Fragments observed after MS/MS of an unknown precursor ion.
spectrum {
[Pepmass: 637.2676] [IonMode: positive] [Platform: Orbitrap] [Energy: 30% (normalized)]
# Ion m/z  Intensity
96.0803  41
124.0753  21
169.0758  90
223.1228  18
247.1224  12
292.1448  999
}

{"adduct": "[M+H]+", "neutral_mass": "636.2607", "precursor_ion": "C32H36F3N8OS+", "fragments": "292.1448 C18H18N3O+, 96.0803 C6H10N+", "formula": "C32H35F3N8OS", "rdbe": "18", "class": "N-alkylindoles", "groups": "tertiary amine; nitrile; benzene ring; indole; piperidine; thiophene; pyrimidine", "smiles": "CNc1nc(NC2CCN(Cc3ccc4c(cc(C#N)n4CC45CC(NC=O)(C4)C5)c3C)CC2)c2cc(CC(F)(F)F)sc2n1"}
